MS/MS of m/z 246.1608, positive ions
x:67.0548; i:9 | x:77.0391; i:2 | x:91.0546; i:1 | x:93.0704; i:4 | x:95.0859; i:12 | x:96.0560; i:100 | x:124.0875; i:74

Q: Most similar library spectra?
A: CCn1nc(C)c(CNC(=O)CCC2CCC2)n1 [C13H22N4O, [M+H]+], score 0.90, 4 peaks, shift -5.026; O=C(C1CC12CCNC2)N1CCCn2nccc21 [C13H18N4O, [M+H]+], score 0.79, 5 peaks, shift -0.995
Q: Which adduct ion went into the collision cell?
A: [M+H]+
Q: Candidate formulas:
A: C11H20FN3O2 (-1.8 ppm), C14H19N3O (+2.9 ppm), C9H19F4N3 (+8.2 ppm), C7H16FN9 (+9.2 ppm); 6 CHNOPSFCl formulas within 10 ppm
Q: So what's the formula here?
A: C14H19N3O
Q: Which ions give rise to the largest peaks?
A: 124.0875 C6H10N3+; 96.0560 C4H6N3+; 95.0859 C7H11+; 93.0704 C7H9+; 67.0548 C5H7+
Q: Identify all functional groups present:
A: amide; pyrazole
Q: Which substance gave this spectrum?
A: 4-{spiro[3.3]heptane-2-carbonyl}-4H,5H,6H,7H-pyrazolo[1,5-a]pyrimidine
Q: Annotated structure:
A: O=C(C1CC2(CCC2)C1)N1CCCn2nccc21
Q: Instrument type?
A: Bruker timsTOF Pro 2
Q: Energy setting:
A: 40 eV
Q: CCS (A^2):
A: 161.6
